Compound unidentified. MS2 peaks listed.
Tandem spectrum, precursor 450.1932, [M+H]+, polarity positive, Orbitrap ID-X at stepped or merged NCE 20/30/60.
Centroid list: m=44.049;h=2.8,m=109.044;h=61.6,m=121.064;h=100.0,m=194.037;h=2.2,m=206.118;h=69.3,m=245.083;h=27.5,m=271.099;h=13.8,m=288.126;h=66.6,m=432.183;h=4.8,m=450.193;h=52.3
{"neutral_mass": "449.1863", "precursor_ion": "C24H25FN5O3+", "fragments": "288.126 C14H15FN5O+; 245.083 C12H10FN4O+; 206.118 C12H16NO2+; 121.064 C8H9O+; 109.044 C7H6F+", "diagnostic_ions": "121.064 = methoxybenzyl, 109.044 = fluorobenzyl", "formula": "C24H24FN5O3", "rdbe": "15", "groups": "amide, methoxy, benzene ring, pyrazole, pyrimidine, aryl fluoride", "smiles": "COc1ccc(CCC(=O)NCCn2ncc3c(=O)n(Cc4ccccc4F)cnc32)cc1"}
